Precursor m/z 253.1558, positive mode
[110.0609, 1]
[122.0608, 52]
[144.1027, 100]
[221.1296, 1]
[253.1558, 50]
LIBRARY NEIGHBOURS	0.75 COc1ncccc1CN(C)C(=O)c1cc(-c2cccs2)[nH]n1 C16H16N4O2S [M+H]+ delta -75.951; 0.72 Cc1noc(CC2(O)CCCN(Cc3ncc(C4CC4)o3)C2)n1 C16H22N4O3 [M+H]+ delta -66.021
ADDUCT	[M+H]+
CANDIDATE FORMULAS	C10H21FN2O4 (0.0 ppm), C13H20N2O3 (+4.5 ppm), C7H21N6O2P (+8.6 ppm), C10H24N2O3S (-8.9 ppm), C8H18F2N6O (-9.9 ppm); 11 CHNOPSFCl formulas within 10 ppm
FORMULA	C13H20N2O3
FRAGMENTS	144.1027 C7H14NO2+; 122.0608 C7H8NO+
SMILES	COC1CC(CO)N(Cc2ncc(C3CC3)o2)C1
INSTRUMENT	Bruker timsTOF Pro 2
COLLISION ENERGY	20 eV
CCS	159.8
